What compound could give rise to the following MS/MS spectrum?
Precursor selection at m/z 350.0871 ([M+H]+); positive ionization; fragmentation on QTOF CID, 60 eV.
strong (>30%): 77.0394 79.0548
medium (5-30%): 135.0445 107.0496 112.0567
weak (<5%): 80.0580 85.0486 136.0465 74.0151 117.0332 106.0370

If [M+H]+ is correct, the neutral compound is 350.0871 - 1.0073 = 349.0798 Da.
Searched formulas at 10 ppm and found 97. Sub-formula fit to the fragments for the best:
C12H11F4N5O3 +0.1 ppm, 97%
C14H17F2NO5S +0.8 ppm, 94%
C13H15F3N3O3P -1.4 ppm, 97%
C12H11F4N5O3 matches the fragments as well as C14H17F2NO5S; still, the formula is C14H17F2NO5S (+0.8 ppm, RDBE 6).
Fragment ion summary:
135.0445 C8H7O2+, loss of C6H11F2NO3S
107.0496 C7H7O+, loss of C7H11F2NO4S
79.0548 C6H7+, loss of C8H11F2NO5S
77.0394 C3H6FO+, loss of C11H12FNO4S
74.0151 C6H2+, loss of C8H16F2NO5S
The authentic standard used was 3-{[4,4-difluoro-3-(hydroxymethyl)piperidin-1-yl]sulfonyl}-2-methylbenzoic acid, C14H17F2NO5S, SMILES c1ccc(S(=O)(=O)N2CCC(F)(F)C(CO)C2)c(C)c1C(=O)O.
